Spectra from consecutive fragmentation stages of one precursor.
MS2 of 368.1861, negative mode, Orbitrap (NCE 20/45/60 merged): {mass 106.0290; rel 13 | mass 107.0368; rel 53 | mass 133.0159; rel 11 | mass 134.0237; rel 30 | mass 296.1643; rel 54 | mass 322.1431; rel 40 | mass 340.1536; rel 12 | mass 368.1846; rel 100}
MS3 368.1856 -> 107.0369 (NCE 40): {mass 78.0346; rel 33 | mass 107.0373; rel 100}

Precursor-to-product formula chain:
C22H26NO4- -(C16H21O3)-> C6H5NO-
How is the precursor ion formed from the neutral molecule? [M-H]-. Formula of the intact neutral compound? C22H27NO4. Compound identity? ethyl 2-hydroxy-5-{[2-(4-isobutylphenyl)propanoyl]amino}benzoate. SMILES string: CCOC(=O)c1cc(NC(=O)C(C)c2ccc(CC(C)C)cc2)ccc1O.
